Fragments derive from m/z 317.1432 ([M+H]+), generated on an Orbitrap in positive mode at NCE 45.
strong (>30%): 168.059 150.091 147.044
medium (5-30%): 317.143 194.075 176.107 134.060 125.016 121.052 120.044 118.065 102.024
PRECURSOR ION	C16H21N4OS+
FRAGMENTS	194.075 C9H12N3S+, 176.107 C11H14NO+, 168.059 C7H10N3S+, 150.091 C9H12NO+, 134.060 C8H8NO+, 125.016 C5H5N2S+, 120.044 C7H6NO+, 118.065 C8H8N+
FORMULA	C16H20N4OS
RDBE	9
SMILES	COc1ccccc1N1CCN(c2nnc(C3CC3)s2)CC1
